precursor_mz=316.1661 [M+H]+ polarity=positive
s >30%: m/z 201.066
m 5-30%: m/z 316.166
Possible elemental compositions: C8H23FN7O3P (+1.3 ppm), C17H21N3O3 (+1.7 ppm), C10H26N3O6P (+9.2 ppm), C15H20F3N3O (+9.4 ppm), C12H19F2N7O (-9.8 ppm); 34 CHNOPSFCl formulas within 10 ppm
Top-ranked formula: C17H21N3O3
Elucidated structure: CN(C(=O)c1ccc(NCc2ccon2)cc1)C1CCOCC1
Instrument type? Bruker timsTOF Pro 2
Energy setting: 20 eV
Collision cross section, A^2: 180.5
